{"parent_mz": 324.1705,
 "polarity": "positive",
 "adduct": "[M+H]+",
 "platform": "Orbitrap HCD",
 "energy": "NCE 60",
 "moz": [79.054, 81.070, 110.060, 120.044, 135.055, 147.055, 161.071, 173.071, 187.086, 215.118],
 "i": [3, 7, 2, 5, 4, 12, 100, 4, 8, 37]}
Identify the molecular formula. C19H21N3O2. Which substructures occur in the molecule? aniline nitrogen, benzene ring, pyridine, piperidine. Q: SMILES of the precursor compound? Cc1cc(OCC2CCCN(c3nc4ccccc4o3)C2)ccn1. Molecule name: 2-(3-{[(2-methylpyridin-4-yl)oxy]methyl}piperidin-1-yl)-1,3-benzoxazole.
